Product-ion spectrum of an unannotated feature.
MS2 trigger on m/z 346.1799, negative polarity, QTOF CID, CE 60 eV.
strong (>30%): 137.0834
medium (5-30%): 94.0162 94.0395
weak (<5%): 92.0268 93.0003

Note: [M-H]- assumed; M = 346.1799 + 1.0073 = 347.1872 Da.
Got 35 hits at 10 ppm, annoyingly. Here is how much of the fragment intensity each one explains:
C16H22FN7O +0.5 ppm, 100%
C15H29N3O4S -2.0 ppm, 100%
C13H23F2N7O2 -2.7 ppm, 100%
Fragment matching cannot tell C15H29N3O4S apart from C16H22FN7O; the correct formula is C16H22FN7O (+0.5 ppm, RDBE 9).
Taking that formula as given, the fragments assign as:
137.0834 C6H9N4-, loss of C10H12FN3O
94.0395 C4H4N3-, loss of C12H17FN4O
Which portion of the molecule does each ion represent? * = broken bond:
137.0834 *N(*)c1ccnc(N(C)C)n1
Solution: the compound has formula C16H22FN7O and SMILES CN(CC1CC(F)CN1c1ccnc(N(C)C)n1)C(=O)c1cn[nH]c1.
